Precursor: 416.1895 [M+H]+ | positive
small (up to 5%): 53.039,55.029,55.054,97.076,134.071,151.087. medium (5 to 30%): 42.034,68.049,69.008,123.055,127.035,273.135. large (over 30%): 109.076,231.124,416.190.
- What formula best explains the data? C21H23F2N5O2
- Candidate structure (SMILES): Fc1cccc(F)c1CNC(=O)CCc1c(C)nn(-c2nc(=O)c(C)c(C)[nH]2)c1C
- Which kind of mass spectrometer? Orbitrap ID-X, MSn scans merged into one pseudo-MS2
- Energy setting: stepped or merged NCE 20/40/45/60
